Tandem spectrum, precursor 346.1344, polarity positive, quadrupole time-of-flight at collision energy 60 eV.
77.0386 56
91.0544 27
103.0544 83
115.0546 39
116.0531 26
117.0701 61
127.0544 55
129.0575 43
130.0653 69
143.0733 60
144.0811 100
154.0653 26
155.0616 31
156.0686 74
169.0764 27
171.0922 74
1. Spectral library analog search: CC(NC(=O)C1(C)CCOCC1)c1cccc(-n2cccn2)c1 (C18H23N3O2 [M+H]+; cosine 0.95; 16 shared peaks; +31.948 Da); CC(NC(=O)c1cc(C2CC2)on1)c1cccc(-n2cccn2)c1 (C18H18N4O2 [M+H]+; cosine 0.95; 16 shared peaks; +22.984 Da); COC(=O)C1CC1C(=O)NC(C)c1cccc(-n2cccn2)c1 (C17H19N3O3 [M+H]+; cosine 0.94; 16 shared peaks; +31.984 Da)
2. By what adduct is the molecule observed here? [M+H]+
3. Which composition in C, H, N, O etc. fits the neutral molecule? C16H19N5O2S
4. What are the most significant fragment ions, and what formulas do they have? 171.0922 C11H11N2+, 169.0764 C11H9N2+, 156.0686 C10H8N2+, 155.0616 C10H7N2+, 154.0653 C11H8N+, 103.0544 C8H7+, 91.0544 C7H7+, 77.0386 C6H5+
5. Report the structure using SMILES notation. c1(C(C)NS(=O)(=O)c2cnn(CC)c2)cccc(-n2cccn2)c1
